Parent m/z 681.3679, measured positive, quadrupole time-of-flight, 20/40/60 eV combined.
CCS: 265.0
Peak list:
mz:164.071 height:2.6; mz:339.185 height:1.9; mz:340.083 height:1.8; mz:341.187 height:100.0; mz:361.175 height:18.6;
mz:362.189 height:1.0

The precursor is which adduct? [2M+H]+. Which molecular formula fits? C20H24N2O3. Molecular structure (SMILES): CC(C)c1cc(C(=O)N2CCOC(Cc3ccccc3)C2)cc(O)n1.
